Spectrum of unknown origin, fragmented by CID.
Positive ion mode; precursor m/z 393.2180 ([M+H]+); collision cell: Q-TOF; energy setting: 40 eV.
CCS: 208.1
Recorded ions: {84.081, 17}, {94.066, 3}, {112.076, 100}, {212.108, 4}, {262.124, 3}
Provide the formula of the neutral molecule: C24H28N2O3. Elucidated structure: CC(C)C(=O)N1CCC(C(=O)Nc2cccc(-c3ccc4c(c3)CCO4)c2)CC1.
